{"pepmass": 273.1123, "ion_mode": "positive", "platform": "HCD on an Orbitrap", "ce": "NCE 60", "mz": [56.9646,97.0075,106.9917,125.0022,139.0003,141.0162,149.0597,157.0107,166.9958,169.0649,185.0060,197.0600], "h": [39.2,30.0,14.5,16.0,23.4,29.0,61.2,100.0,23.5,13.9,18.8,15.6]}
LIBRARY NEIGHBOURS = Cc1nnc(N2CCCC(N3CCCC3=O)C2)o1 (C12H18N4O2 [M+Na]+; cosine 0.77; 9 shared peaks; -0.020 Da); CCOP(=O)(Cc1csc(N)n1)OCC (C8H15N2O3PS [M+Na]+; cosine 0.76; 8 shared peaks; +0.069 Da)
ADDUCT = [M+H-2H2O]+
NEUTRAL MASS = 308.1260
CANDIDATE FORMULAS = C16H20O6 (+0.5 ppm), C15H15F3N4 (+4.1 ppm), C9H18ClFN8O (-4.7 ppm), C13H12N10 (+4.9 ppm); 21 CHNOPSFCl formulas within 5 ppm
FORMULA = C16H20O6
RDBE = 7
CLASS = Isocoumarins and derivatives
SMILES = COc1cc(OC)c2c(=O)oc(CC(O)CC(C)O)cc2c1
